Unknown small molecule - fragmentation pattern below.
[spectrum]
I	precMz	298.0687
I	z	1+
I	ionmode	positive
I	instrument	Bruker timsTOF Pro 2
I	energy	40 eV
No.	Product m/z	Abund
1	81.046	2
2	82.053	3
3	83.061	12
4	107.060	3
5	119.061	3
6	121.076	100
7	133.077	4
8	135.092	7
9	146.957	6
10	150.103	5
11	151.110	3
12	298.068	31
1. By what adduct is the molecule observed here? [M+H]+
2. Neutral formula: C12H15N3O2S2
3. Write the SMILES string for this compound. O=S(=O)(NCC1CCn2ccnc2C1)c1cccs1
